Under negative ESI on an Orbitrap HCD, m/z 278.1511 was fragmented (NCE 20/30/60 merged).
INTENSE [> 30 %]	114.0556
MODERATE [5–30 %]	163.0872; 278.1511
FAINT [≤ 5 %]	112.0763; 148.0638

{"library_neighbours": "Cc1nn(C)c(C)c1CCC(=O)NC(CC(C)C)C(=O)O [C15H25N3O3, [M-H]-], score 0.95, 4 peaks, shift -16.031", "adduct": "[M-H]-", "candidate_formulas": "C14H21N3O3 (+0.3 ppm), C12H23F2N3S (+1.1 ppm), C9H22ClN7O (+3.4 ppm), C11H22FN3O4 (-3.8 ppm), C8H22N7O2P (+4.0 ppm)", "formula": "C14H21N3O3", "fragments": "163.0872 C9H11N2O-, 148.0638 C8H8N2O-, 114.0556 C5H8NO2-", "groups": "carboxylic acid, amide, pyrrolidine, pyrazole", "smiles": "Cc1nn(C)c(C)c1CCC(=O)N1CCCC1C(=O)O"}
